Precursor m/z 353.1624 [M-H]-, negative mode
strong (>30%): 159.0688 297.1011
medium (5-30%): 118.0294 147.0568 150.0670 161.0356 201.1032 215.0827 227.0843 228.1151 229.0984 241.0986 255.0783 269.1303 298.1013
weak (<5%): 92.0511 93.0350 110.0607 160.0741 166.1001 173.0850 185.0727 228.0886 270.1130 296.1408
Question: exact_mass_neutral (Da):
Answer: 354.1692
Question: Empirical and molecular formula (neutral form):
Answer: C19H22N4O3
Question: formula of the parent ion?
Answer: C19H21N4O3-
Question: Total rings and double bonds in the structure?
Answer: 11
Question: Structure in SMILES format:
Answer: Cc1noc(C2CCN(C(=O)c3ccc(NC(=O)C4CC4)cc3)CC2)n1
Question: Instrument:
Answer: Bruker timsTOF Pro 2
Question: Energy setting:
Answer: 60 eV
Question: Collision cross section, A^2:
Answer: 200.8
